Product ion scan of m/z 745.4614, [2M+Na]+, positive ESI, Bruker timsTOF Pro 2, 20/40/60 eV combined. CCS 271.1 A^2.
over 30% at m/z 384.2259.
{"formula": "C20H31N3O3", "fragments": "384.2259 C20H31N3NaO3+", "rdbe": "7"}
